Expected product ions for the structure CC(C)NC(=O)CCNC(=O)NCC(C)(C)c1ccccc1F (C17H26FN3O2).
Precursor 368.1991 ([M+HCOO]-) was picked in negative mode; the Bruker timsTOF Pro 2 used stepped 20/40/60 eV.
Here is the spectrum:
picco 100.0764: 17; picco 112.0769: 31; picco 129.1031: 30; picco 146.0971: 11; picco 155.0827: 60;
picco 189.1033: 24; picco 209.1098: 19; picco 322.1931: 100; picco 368.1991: 36
CCS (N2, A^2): 187.9
